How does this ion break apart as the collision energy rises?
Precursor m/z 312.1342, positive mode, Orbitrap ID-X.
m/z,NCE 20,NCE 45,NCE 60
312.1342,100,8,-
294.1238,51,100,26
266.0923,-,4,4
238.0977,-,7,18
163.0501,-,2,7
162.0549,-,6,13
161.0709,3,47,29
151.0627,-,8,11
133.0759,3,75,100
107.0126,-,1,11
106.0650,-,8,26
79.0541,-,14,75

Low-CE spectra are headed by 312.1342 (C17H18N3O3+); high-CE spectra are headed by 133.0759 (C8H9N2+).
Which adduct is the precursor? [M+H]+. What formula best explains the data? C17H17N3O3. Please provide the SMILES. O=C(Nc1ccc2c(c1)OCCO2)c1ncnc2c1CCCC2. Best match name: N-(2,3-Dihydro-1,4-benzodioxin-6-yl)-5,6,7,8-tetrahydroquinazoline-4-carboxamide.
